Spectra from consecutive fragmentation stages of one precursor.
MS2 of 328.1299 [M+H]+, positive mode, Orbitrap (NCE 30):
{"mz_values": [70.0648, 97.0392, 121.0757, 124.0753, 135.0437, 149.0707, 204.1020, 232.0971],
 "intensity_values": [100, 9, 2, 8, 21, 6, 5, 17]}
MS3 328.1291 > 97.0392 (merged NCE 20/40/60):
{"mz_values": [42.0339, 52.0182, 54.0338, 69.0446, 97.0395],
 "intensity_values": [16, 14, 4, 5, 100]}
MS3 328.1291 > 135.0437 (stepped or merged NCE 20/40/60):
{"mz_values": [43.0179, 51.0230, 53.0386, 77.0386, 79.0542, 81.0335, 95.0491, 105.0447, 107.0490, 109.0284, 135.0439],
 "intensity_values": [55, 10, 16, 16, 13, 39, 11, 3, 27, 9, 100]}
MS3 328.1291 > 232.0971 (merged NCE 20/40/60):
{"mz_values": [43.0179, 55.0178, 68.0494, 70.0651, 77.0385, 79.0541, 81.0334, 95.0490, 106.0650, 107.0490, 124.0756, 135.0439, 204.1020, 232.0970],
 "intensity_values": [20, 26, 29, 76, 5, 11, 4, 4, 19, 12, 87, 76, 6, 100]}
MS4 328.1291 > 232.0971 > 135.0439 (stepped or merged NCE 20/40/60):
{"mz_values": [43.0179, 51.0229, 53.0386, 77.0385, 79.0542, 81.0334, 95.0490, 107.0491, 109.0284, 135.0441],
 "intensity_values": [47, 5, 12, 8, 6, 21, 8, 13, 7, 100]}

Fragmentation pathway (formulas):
C17H18N3O4+ -(C13H13NO3)-> C4H5N2O+
C17H18N3O4+ -(C9H11N3O2)-> C8H7O2+
C17H18N3O4+ -(C4H4N2O)-> C13H14NO3+ -(C5H7NO)-> C8H7O2+
1. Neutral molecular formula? C17H17N3O4
2. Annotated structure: O=C(C1COc2ccccc2O1)N1CCC(Oc2cccnn2)C1
